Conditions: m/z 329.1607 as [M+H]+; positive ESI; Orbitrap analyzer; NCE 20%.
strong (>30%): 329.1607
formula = C17H20N4O3
